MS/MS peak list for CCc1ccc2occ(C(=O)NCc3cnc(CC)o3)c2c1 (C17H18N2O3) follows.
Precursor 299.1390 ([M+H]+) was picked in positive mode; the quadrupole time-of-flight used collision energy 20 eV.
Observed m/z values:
Medium, 5-30% | 226.0871
Large, above 30% of base peak | 173.0602 [C11H9O2+] 243.1137 [C14H15N2O2+] 299.1394 [C17H19N2O3+]
